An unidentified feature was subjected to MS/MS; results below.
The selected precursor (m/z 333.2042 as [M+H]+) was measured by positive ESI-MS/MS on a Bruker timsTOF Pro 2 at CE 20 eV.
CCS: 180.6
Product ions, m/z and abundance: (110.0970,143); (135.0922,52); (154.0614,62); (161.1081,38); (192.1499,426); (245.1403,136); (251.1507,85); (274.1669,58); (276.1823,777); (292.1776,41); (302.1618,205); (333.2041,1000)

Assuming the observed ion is [M+H]+, M is 333.2042 - 1.0073 = 332.1969 Da.
Exam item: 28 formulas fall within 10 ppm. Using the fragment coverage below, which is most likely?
C16H24N6O2 +2.6 ppm, 100%
C11H25ClN10 +5.1 ppm, 95%
C14H23F3N6 +9.9 ppm, 74%
Consensus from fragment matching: C16H24N6O2 (+2.6 ppm error, RDBE 8).
Sub-formulas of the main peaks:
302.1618 C15H20N5O2+, loss of methylamine (CH5N)
276.1823 C14H22N5O+, loss of C2H3NO
274.1669 C14H20N5O+, loss of C2H5NO
251.1507 C12H19N4O2+, loss of C4H6N2
192.1499 C11H18N3+, loss of C5H7N3O2
154.0614 C6H8N3O2+, loss of C10H17N3
110.0970 C7H12N+, loss of C9H13N5O2
Fragment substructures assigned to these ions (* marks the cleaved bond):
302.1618 *CCCC(CN(C)C(=O)c1nonc1C)C(*)c1ccnn1C
251.1507 *C1C(CN(C)C(=O)c2nonc2C)CCCN1C
192.1499 *CC1CCCN(C)C1c1ccnn1C
154.0614 *CN(C)C(=O)c1nonc1C
Match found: C16H24N6O2 / Cc1nonc1C(=O)N(C)CC1CCCN(C)C1c1ccnn1C
